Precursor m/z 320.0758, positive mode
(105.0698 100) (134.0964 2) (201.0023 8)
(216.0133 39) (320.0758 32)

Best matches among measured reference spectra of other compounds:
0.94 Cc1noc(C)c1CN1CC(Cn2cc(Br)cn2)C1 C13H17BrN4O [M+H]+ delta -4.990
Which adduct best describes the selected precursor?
[M+H]+
Which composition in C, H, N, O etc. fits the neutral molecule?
C15H18BrN3
For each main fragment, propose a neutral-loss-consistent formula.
216.0133 C7H11BrN3+; 201.0023 C7H10BrN2+; 105.0698 C8H9+
Inferred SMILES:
CC(c1ccccc1)N1CC(Cn2cc(Br)cn2)C1
Title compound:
4-bromo-1-{[1-(1-phenylethyl)azetidin-3-yl]methyl}-1H-pyrazole
Instrument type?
Orbitrap ID-X
Collision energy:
30% (normalized)
